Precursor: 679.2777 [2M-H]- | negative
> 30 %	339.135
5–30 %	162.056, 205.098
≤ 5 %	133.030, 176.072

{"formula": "C19H20N2O4", "fragments": "339.135 C19H19N2O4-, 205.098 C11H13N2O2-, 162.056 C9H8NO2-", "smiles": "O=C(c1cccc(O)c1)N1CCN(C(=O)C2CC2c2ccco2)CC1", "instrument": "Bruker timsTOF Pro 2", "collision_energy": "60 eV", "ccs": "246.0"}
